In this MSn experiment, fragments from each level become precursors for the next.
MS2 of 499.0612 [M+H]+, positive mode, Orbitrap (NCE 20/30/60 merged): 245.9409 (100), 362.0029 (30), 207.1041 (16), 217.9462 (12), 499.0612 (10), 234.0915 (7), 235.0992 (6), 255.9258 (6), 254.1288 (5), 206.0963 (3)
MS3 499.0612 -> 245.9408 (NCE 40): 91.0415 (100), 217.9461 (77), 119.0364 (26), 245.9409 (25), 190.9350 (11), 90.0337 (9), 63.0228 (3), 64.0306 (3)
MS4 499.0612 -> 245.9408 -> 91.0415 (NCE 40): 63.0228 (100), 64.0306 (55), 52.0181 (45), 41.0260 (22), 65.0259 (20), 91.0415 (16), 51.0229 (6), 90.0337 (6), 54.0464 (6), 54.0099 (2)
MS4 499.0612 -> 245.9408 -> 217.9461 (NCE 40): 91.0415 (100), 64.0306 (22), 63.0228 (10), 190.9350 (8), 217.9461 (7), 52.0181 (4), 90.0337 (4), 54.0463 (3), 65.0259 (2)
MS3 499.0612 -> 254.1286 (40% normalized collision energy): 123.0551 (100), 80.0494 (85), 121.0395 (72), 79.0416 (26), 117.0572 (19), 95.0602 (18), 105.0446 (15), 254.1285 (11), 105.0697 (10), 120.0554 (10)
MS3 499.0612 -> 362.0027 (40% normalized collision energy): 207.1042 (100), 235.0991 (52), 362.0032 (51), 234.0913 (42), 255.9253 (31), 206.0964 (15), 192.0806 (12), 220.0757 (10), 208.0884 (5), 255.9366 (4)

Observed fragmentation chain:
C22H20IN4O2+ -(C15H15N3O)-> C7H5INO+ -(CIO)-> C6H5N+
C22H20IN4O2+ -(C15H15N3O)-> C7H5INO+ -(CO)-> C6H5IN+
C22H20IN4O2+ -(C7H4INO)-> C15H16N3O+
C22H20IN4O2+ -(C6H7N3O)-> C16H13INO+
- What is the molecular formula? C22H19IN4O2
- Structure, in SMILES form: N1c2ccc(I)cc2C(=O)N(NC(=O)c2ccncc2)C1c1ccc(C)cc1C
